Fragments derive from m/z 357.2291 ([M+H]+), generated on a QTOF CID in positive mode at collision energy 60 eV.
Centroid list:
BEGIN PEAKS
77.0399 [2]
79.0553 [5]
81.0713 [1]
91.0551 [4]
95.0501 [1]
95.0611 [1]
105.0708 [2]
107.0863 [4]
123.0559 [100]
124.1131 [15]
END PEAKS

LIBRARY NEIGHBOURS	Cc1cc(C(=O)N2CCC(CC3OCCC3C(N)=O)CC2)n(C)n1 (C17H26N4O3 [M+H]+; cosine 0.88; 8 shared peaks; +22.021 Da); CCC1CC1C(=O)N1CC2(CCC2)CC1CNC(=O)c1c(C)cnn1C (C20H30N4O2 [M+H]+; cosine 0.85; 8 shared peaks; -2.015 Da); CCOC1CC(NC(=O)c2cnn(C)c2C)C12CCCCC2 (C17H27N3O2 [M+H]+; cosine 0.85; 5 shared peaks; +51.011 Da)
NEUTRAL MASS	356.2212
CANDIDATE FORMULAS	C14H34Cl2N6 (-1.1 ppm), C20H28N4O2 (+1.7 ppm), C16H24N10 (+9.2 ppm); 36 CHNOPSFCl formulas within 10 ppm
FORMULA	C20H28N4O2
GROUPS	amide; piperidine; pyrazole
SMILES	Cc1[nH]nc(C(=O)N2CC3CCC2C(CNC(=O)C24CC(C2)C4)C3)c1C
